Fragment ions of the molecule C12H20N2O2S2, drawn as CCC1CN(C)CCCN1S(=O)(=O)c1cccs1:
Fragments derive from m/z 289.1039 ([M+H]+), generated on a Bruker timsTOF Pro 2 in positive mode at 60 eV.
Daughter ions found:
72.081,100 146.957,92 98.990,72 82.995,39 70.066,34 84.081,24 70.995,11 148.952,11 99.092,11 82.065,9 98.097,9 71.074,5
